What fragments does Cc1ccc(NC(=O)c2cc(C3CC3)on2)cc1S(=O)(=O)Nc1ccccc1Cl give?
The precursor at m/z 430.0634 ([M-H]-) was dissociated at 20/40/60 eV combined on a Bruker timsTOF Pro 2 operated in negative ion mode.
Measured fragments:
s (30-100%): 177.997 [C8H4NO2S-] 321.012 [C14H10ClN2O3S-] 430.064 [C20H17ClN3O4S-]
m (5-30%): 108.046 [C6H6NO-] 125.004 126.012 [C6H5ClN-] 150.002 [C7H4NOS-] 168.013 [C7H6NO2S-] 257.049
w (0-5%): 104.051 [C7H6N-] 221.072 [C14H9N2O-] 294.023
Ion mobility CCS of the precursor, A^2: 205.8
